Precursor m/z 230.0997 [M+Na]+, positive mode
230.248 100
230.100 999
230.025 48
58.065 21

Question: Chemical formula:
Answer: C8H17NO5
Question: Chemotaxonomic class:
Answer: Organoheterocyclic compounds / Piperidines
Question: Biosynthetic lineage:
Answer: Alkaloids; Ornithine alkaloids
Question: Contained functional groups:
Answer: alcohol; tertiary amine; piperidine
Question: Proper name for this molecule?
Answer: Miglitol
Question: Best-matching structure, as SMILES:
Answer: OCCN1CC(O)C(O)C(O)C1CO
Question: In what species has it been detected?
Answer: Hintonia latiflora
Question: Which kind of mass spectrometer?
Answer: Orbitrap ID-X
Question: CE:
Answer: NCE 20%
